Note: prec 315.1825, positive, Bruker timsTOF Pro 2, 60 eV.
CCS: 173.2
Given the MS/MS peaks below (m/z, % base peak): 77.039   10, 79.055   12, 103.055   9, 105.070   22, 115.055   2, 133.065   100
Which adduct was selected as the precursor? [M+H]+. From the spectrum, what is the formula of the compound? C17H22N4O2. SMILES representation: Cn1cnnc1C1CC(OC)CN1Cc1ccc2c(c1)CCO2.
